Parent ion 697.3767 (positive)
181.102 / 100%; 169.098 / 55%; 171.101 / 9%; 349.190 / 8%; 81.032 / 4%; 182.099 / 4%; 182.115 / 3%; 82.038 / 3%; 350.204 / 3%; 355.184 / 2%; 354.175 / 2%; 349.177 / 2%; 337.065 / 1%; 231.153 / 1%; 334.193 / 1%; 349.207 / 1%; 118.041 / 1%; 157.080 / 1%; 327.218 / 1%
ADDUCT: [2M+H]+
FORMULA: C22H24N2O2
FRAGMENTS: 349.190 C22H25N2O2+, 181.102 C14H13+, 169.098 C8H13N2O2+, 81.032 C5H5O+
SMILES: CC(NCC(=O)N(C)Cc1ccco1)c1ccc(-c2ccccc2)cc1
INSTRUMENT: Bruker timsTOF Pro 2
COLLISION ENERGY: 40 eV
CCS: 269.5
